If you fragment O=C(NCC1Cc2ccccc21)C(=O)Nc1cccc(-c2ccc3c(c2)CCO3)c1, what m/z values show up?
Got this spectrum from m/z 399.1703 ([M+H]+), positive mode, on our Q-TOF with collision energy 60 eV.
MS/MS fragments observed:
115.055,1.000  91.055,0.853  117.070,0.725  152.062,0.262  195.081,0.212  167.085,0.188  165.070,0.179  177.070,0.121  212.107,0.073  176.062,0.069  183.080,0.051
CCS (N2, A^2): 195.8
